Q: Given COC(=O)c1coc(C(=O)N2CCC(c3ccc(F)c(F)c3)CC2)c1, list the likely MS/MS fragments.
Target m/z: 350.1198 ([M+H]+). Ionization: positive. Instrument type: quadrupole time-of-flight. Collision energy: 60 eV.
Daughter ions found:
85.0291 -> 19 <C4H5O2+>; 92.9978 -> 100; 120.9927 -> 46; 125.0243 -> 7; 127.0362 -> 60 <C7H5F2+>
133.0456 -> 17; 141.0517 -> 10 <C8H7F2+>; 146.0531 -> 8 <C10H7F+>; 151.0362 -> 10 <C9H5F2+>; 153.0192 -> 67 <C7H5O4+>
153.0518 -> 12 <C9H7F2+>; 166.0600 -> 5 <C10H8F2+>
CCS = 183.3
